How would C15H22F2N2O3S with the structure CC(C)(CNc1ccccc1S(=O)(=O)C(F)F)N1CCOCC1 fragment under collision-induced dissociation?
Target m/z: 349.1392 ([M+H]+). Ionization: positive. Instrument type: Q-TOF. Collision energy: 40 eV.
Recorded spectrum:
strong (>30%): 132.081 147.105 262.072 142.123
medium (5-30%): 152.017 146.097 88.077 104.050
